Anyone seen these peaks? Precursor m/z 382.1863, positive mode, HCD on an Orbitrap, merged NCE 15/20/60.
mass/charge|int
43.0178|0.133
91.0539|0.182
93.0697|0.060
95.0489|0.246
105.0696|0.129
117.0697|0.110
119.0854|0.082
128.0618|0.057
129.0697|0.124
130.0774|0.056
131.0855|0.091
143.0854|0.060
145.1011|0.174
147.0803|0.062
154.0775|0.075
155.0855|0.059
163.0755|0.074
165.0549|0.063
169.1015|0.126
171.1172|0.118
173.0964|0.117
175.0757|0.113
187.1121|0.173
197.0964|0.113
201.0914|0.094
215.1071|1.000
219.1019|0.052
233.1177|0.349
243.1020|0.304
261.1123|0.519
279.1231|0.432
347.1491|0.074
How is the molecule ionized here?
[M+NH4]+
Proposed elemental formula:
C19H24O7
Predicted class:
Terpene lactones
Canonical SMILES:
C1C(=O)C(C)(O)CC(OC(=O)C(=C)C)C2C(=C)C(=O)OC2C=C(C)C1O
